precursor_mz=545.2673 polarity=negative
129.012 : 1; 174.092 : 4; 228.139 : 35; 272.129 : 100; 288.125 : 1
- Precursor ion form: [2M-H]-
- What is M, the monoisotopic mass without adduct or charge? 273.1365
- Which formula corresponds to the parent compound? C16H19NO3
- Fragment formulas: 272.129 C16H18NO3-, 228.139 C15H18NO-, 174.092 C11H12NO-
- Elucidated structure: C(=O)(O)C1CCN(C(=O)c2ccc3c(c2)CCCC3)C1
- MS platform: Bruker timsTOF Pro 2
- CE: 40 eV
- CCS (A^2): 280.3
